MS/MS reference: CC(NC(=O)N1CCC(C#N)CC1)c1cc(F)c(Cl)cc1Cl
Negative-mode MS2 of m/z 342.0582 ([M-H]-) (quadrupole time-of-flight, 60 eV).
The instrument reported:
78.034;6 <C5H4N->|107.063;100|108.047;3 <C6H6NO->|180.976;14|195.994;20|195.999;10|216.950;73 <C8H2Cl2FNO->
CCS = 178.9
